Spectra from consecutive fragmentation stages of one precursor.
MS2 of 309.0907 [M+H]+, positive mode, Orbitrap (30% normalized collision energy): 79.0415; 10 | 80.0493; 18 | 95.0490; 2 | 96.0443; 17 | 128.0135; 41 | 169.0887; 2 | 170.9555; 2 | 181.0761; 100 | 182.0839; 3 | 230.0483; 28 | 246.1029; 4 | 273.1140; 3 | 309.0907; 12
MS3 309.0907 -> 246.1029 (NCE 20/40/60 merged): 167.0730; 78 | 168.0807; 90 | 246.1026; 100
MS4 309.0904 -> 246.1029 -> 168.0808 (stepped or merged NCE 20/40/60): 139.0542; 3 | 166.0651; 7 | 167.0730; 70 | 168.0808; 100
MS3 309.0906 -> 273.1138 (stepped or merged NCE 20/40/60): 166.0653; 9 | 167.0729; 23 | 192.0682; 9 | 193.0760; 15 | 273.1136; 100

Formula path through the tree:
C17H14ClN4+ -(ClH)-> C17H13N4+
1. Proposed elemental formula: C17H13ClN4
2. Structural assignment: Clc1ccc(NN=C(c2ccccc2)c2ccccn2)nc1
